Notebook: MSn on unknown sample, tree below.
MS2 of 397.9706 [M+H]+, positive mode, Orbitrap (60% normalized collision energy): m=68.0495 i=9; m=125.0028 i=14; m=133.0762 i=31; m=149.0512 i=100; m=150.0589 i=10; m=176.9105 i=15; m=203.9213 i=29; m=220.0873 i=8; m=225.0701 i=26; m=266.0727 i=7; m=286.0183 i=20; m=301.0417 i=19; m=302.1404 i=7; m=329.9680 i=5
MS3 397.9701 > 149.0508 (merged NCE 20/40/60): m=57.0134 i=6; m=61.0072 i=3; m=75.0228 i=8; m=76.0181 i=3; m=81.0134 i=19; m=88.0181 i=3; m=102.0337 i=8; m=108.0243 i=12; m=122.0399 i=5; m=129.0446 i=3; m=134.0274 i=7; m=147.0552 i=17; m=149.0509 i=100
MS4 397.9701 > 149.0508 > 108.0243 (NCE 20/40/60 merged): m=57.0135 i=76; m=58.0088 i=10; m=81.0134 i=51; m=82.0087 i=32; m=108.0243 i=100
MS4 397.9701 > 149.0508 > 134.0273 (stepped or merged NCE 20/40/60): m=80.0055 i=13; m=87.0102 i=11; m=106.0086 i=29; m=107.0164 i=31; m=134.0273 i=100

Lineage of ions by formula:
C15H11BrClFN3O2+ -(C7H5BrClNO2)-> C8H6FN2+ -(C2H3N)-> C6H3FN+
C15H11BrClFN3O2+ -(C7H5BrClNO2)-> C8H6FN2+ -(CH3)-> C7H3FN2+
Question: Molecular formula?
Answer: C15H10BrClFN3O2
Question: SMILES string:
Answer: Cn1cnc2c(F)c(Nc3ccc(Br)cc3Cl)c(C(=O)O)cc21
